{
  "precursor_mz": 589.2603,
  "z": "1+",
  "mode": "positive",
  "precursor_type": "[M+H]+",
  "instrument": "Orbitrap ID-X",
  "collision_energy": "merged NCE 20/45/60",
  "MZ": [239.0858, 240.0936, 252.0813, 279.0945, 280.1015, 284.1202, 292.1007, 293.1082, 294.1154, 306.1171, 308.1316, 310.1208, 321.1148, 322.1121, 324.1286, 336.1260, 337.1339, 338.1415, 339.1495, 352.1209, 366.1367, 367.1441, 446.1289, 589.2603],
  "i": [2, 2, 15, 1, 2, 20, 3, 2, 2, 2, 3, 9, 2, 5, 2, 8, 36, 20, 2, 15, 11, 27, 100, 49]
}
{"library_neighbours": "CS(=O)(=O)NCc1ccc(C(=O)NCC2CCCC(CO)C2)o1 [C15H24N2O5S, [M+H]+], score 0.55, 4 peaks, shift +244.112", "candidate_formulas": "C28H37FN6O5S (0.0 ppm), C18H38FN10O9P (-2.5 ppm), C25H45ClO13 (-3.1 ppm); 278 CHNOPSFCl formulas within 5 ppm", "formula": "C28H37FN6O5S", "fragments": "446.1289 C20H21FN5O4S+, 338.1415 C18H17FN5O+, 284.1202 C16H15FN3O+", "rdbe": "13", "smiles": "CS(=O)(=O)Nc1cc(-c2nc(N3CCOCC3)nc3c(CN4CCC(C(C)(C)O)CC4)cc(F)cc23)cnc1OC", "name": "linperlisib"}
